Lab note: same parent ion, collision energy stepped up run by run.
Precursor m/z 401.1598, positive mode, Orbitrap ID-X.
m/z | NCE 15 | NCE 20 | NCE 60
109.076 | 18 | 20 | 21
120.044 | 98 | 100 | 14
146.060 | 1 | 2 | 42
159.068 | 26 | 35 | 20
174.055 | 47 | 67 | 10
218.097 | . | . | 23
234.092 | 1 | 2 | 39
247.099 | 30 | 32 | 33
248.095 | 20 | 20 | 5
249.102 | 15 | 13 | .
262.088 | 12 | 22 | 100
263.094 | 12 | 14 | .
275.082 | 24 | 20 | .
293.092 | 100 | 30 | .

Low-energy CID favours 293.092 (C17H13N2O3+), whereas high-energy CID favours 262.088 (C17H12NO2+).
adduct	[M+H]+
formula	C23H20N4O3
name	BoNT-IN-1
smiles	Cc1ccnc(NC(c2ccccc2[N+](=O)[O-])c2ccc3ccc(C)nc3c2O)c1
